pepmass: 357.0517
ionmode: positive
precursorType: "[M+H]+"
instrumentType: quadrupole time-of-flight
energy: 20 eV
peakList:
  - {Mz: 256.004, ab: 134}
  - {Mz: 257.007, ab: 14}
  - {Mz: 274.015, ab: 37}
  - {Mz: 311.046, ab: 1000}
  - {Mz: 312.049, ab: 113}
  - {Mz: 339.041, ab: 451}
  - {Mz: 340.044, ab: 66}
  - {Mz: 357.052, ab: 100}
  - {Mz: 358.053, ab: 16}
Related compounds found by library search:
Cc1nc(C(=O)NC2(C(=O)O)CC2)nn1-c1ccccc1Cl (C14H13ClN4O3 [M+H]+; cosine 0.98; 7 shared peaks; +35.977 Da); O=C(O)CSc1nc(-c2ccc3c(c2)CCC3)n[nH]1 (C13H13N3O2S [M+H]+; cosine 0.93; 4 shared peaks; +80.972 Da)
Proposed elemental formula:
C15H11F3N2O3S
Neutral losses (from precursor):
H2O (water) to 339.041, CH2O2 (formic acid (or H2O + CO)) to 311.046
Assigned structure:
O=C(NC1(C(=O)O)CC1)c1csc(-c2cccc(C(F)(F)F)c2)n1
